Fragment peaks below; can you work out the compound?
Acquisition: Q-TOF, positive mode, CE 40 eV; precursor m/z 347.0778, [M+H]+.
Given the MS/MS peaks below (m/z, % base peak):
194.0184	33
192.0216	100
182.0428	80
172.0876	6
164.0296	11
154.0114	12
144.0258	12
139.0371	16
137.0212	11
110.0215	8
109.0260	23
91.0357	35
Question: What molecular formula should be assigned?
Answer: C15H14ClF3N2O2
Question: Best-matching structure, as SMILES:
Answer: Cc1[nH]c2ccc(Cl)cc2c1C(=O)N1CCC(O)(C(F)(F)F)C1
Question: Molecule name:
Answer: 1-(5-chloro-2-methyl-1H-indole-3-carbonyl)-3-(trifluoromethyl)pyrrolidin-3-ol
